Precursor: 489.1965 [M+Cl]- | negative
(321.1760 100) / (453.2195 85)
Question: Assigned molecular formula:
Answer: C17H34N4O10
Question: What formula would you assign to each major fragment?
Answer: 453.2195 C17H33N4O10-
Question: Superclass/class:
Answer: Organic oxygen compounds > Organooxygen compounds > Carbohydrates and carbohydrate conjugates
Question: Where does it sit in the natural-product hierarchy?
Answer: Carbohydrates / Polyols / Amino cyclitols
Question: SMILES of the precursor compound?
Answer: NCC1OC(OC2C(N)CC(N)C(O)C2OC2OC(CO)C(O)C2O)C(N)C(O)C1O
Question: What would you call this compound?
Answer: ribostamycin
Question: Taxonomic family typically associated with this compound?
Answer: Streptomycetaceae
Question: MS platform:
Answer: Orbitrap ID-X
Question: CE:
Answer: NCE 30
